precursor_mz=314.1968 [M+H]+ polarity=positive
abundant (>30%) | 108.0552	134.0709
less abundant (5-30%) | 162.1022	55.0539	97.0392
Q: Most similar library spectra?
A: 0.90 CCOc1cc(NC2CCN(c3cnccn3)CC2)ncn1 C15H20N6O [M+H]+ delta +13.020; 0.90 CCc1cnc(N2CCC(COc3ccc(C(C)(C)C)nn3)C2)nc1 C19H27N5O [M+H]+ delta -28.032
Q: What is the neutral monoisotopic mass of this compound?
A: 313.1903
Q: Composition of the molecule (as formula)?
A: C17H23N5O
Q: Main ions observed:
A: 162.1022 C9H12N3+, 134.0709 C7H8N3+, 108.0552 C5H6N3+
Q: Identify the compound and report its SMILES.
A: C1C(COc2ccc(C(C)(C)C)nn2)CCN1c1cnccn1
Q: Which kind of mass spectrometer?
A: Orbitrap ID-X
Q: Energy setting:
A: 60% (normalized)
